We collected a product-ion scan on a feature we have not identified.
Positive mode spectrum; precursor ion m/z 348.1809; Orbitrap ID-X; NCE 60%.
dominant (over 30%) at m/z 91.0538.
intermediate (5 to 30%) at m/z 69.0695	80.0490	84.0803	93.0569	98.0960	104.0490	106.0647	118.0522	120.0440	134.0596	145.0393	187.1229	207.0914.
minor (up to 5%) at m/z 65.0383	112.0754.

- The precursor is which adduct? [M+H]+
- Neutral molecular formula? C20H21N5O
- Give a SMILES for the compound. n1nc(C(=O)N2CCCCC2)c(-c2ccncc2)n1Cc1ccccc1
